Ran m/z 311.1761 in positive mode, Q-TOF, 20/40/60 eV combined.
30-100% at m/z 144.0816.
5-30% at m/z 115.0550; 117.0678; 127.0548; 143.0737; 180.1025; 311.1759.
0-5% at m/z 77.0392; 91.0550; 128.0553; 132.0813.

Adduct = [M+H]+
Neutral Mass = 310.1681
Precursor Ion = C19H23N2O2+
Fragments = 180.1025 C10H14NO2+; 144.0816 C10H10N+; 143.0737 C10H9N+
Formula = C19H22N2O2
Rdbe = 10
Groups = alcohol, secondary amine, benzene ring, indole
Smiles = OC(CNCCc1c[nH]c2ccccc12)COc1ccccc1
Name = 1-{[2-(1H-indol-3-yl)ethyl]amino}-3-phenoxypropan-2-ol
